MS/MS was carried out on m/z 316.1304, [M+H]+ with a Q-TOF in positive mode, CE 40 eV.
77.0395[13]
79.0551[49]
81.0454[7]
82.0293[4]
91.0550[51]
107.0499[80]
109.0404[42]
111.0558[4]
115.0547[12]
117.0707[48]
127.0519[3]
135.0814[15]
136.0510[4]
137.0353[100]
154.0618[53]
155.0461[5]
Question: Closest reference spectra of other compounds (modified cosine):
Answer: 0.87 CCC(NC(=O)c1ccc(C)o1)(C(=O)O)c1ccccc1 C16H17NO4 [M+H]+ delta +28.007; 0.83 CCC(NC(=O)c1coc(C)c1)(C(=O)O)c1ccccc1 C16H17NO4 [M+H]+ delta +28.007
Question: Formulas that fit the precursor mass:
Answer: C13H24ClF2NOS (-1.3 ppm), C16H17N3O4 (+3.9 ppm), C8H22ClN7O2S (-4.1 ppm), C13H21ClF3NO2 (+5.8 ppm); 43 CHNOPSFCl formulas within 10 ppm
Question: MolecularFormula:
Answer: C16H17N3O4
Question: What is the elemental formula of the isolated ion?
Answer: C16H18N3O4+
Question: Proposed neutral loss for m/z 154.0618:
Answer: C10H10O2
Question: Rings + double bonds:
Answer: 10
Question: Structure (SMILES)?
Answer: CCC(NC(=O)c1ccc(OC)nn1)(C(=O)O)c1ccccc1
